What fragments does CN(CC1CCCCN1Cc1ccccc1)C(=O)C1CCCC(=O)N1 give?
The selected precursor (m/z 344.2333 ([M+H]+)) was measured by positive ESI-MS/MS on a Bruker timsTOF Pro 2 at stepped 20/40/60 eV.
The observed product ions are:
m/z|intensity|assignment
91.054|100|C7H7+
126.092|4|C7H12NO+
188.108|4|C12H14NO+
188.144|11|C13H18N+
326.223|6|C20H28N3O+
344.234|94|C20H30N3O2+
CCS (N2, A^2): 182.0
